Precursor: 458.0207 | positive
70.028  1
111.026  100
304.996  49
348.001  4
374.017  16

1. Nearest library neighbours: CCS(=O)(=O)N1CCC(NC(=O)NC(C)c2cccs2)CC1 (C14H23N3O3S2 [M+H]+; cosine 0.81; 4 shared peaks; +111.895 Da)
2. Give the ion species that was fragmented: [M+H]+
3. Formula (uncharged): C17H20BrN3O3S2
4. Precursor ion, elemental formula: C17H21BrN3O3S2+
5. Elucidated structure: CC(NC(=O)N1CCN(S(=O)(=O)c2cccc(Br)c2)CC1)c1cccs1
6. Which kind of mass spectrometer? Orbitrap ID-X
7. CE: NCE 15%
